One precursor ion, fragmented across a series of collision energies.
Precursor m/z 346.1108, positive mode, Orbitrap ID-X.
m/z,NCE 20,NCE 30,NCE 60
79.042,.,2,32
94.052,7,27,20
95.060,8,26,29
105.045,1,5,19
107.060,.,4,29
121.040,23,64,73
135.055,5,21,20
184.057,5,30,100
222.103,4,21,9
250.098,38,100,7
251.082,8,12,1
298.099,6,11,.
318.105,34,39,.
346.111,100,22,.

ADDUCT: [M+H]+
FRAGMENTS: 121.040 C6H5N2O+, 105.045 C6H5N2+, 95.060 C5H7N2+
FORMULA: C16H13F2N5O2
SMILES: n1cccc(NC(=O)c2nnn(-c3ccc(OC(F)F)cc3)c2C)c1
